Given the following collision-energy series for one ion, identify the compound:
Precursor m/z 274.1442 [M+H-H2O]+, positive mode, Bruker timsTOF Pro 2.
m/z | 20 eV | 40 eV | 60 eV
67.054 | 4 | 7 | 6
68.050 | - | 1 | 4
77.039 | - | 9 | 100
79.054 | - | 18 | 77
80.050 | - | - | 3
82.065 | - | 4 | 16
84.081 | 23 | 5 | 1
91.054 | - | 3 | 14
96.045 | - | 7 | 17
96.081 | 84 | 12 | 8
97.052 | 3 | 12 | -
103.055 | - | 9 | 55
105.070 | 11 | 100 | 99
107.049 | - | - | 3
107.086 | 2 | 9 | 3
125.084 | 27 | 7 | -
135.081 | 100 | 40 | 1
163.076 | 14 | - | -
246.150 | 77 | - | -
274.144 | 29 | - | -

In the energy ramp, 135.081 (C9H11O+) starts as the base peak and 77.039 (C6H5+) ends as it.
fragments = 246.150 C15H20NO2+; 163.076 C10H11O2+; 135.081 C9H11O+; 125.084 C7H11NO+; 105.070 C8H9+; 103.055 C8H7+; 97.052 C5H7NO+; 96.081 C6H10N+
formula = C16H21NO4
smiles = Cc1ccc(C)c(OCC(=O)NCC2(C(=O)O)CCC2)c1
name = 1-{[2-(2,5-dimethylphenoxy)acetamido]methyl}cyclobutane-1-carboxylic acid
